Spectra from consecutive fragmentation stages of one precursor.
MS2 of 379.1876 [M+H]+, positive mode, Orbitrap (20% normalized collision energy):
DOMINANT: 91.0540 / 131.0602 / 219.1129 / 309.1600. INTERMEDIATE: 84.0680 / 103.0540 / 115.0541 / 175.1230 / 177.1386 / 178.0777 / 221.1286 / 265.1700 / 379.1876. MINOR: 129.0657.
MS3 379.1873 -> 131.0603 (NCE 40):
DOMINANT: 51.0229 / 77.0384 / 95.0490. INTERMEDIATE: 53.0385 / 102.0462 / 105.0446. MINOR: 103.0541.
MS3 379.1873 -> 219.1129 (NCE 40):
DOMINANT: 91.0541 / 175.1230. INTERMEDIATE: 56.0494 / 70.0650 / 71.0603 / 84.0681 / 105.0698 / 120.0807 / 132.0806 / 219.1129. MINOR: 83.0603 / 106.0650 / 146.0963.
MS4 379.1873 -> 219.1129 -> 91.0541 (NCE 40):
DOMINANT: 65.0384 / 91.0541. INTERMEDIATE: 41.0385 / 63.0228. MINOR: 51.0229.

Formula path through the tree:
C20H23N6O2+ -(C8H8N4)-> C12H15N2O2+ -(C5H8N2O2)-> C7H7+
1. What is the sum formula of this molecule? C20H22N6O2
2. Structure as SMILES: O=C(OCc1ccccc1)N1CCN(C(c2ccccc2)c2nn[nH]n2)CC1
